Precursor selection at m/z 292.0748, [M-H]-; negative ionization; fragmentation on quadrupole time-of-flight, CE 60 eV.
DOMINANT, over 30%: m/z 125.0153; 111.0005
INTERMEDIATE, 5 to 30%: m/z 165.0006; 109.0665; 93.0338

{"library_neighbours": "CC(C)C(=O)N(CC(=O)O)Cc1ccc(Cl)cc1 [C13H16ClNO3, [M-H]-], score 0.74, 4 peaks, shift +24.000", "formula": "C15H16ClNO3", "fragments": "165.0006 C8H4ClNO-, 125.0153 C7H6Cl-, 111.0005 C6H4Cl-, 109.0665 C7H9O-, 93.0338 C6H5O-", "smiles": "O=C(C1CC=CC1)N(CC(=O)O)Cc1ccc(Cl)cc1"}
